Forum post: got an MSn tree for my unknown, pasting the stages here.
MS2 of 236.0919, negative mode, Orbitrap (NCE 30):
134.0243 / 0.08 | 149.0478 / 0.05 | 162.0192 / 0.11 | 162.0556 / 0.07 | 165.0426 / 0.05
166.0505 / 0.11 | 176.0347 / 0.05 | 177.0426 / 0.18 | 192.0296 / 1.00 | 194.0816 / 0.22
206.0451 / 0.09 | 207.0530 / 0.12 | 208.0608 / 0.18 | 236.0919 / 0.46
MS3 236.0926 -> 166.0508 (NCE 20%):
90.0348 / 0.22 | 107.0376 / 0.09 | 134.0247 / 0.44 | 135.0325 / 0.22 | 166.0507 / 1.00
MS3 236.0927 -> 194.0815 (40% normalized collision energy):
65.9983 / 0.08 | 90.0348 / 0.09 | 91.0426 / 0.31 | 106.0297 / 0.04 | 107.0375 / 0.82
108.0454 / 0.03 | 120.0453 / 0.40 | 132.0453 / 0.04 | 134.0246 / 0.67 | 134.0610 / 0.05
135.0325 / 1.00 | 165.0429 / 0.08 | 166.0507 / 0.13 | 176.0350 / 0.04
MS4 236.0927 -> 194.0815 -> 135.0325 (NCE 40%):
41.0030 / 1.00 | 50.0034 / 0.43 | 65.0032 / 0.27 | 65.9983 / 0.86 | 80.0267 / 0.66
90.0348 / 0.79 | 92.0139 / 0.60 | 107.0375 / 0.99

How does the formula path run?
C12H14NO4- -(C4H6O)-> C8H8NO3-
C12H14NO4- -(C2H2O)-> C10H12NO3- -(C3H7O)-> C7H5NO2-
1. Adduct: [M-H]-
2. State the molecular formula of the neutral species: C12H15NO4
3. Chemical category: Benzene and substituted derivatives / Benzoic acids and derivatives
4. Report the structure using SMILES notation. c1cc(NC(C)=O)cc(OCC)c1C(=O)OC
5. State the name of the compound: Ethopabate
